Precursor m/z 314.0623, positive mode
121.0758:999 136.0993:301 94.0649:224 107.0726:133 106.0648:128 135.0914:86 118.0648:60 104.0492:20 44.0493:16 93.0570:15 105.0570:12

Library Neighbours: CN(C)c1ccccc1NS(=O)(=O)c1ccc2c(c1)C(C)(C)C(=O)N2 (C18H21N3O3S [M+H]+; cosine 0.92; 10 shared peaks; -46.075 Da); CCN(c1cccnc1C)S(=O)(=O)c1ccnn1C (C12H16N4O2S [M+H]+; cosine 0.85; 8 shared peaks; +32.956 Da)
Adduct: [M+H]+
Neutral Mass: 313.0555
Formula: C12H15N3O3S2
Precursor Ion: C12H16N3O3S2+
Fragments: 136.0993 C8H12N2+, 135.0914 C8H11N2+, 121.0758 C7H9N2+, 118.0648 C8H8N+, 107.0726 C7H9N+, 106.0648 C7H8N+, 94.0649 C6H8N+
Smiles: COc1cc(S(=O)(=O)Nc2ccccc2N(C)C)sn1
Instrument: Orbitrap ID-X
Collision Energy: NCE 60%
